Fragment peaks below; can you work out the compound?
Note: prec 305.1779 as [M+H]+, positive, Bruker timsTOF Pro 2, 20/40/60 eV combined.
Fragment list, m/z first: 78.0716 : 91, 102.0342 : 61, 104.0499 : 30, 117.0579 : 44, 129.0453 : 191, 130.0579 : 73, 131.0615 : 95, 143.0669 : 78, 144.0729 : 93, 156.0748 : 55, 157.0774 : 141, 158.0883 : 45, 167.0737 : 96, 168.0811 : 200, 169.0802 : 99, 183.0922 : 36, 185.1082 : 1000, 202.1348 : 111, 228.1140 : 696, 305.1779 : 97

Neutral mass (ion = [M+H]+): 305.1779 - 1.0073 = 304.1706 Da.
My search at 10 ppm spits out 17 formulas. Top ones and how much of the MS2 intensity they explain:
C13H22F2N4O2 -1.5 ppm, 84%
C16H21FN4O +2.2 ppm, 86%
C14H26FN2O2P -3.2 ppm, 73%
C9H18F2N10 +7.3 ppm, 89%
C11H24N6O2S +8.1 ppm, 76%
Tie-break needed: C16H21FN4O = C9H18F2N10 on fragment coverage. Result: C16H21FN4O (+2.2 ppm, RDBE 8).
The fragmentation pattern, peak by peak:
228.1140 C13H14N3O+, loss of C3H8FN
185.1082 C9H14FN2O+, loss of C7H8N2
168.0811 C12H10N+, loss of C4H12FN3O
157.0774 C7H10FN2O+, loss of C9H12N2
129.0453 C8H5N2+, loss of C8H17FN2O
Bond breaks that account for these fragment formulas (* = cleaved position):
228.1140 *C(=O)NC1CCCN(c2ccccc2C#N)C1
185.1082 *CCCC(C*)NC(=O)NCCCF
The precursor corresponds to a C16H21FN4O species with structure N#Cc1ccccc1N1CCCC(NC(=O)NCCCF)C1.
